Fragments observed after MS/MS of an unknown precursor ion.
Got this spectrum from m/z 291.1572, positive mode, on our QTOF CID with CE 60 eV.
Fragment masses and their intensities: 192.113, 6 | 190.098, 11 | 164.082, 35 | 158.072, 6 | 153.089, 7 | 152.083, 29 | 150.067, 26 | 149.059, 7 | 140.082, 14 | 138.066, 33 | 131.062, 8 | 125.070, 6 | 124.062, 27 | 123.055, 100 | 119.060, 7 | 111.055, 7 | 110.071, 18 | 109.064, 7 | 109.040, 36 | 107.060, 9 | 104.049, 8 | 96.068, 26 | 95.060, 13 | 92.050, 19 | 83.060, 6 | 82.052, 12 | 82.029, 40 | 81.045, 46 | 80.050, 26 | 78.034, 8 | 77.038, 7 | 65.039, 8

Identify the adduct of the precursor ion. [M+H]+
Neutral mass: 290.1491
Precursor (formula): C13H19N6O2+
Which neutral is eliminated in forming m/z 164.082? C5H9N3O
Molecular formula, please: C13H18N6O2
Q: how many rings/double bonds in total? 8
Annotated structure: COc1nc(C)cc(N2CC(OC)C(c3c[nH]nn3)C2)n1
